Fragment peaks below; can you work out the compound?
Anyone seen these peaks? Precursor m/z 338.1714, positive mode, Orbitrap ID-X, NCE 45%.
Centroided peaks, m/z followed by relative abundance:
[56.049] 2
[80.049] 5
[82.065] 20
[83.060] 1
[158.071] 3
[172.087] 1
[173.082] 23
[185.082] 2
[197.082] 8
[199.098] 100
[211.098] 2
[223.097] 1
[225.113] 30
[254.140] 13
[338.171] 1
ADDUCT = [M+H]+
FORMULA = C17H19N7O
SMILES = Cc1noc(CN2CCN(c3ccc(-c4ccccn4)nn3)CC2)n1
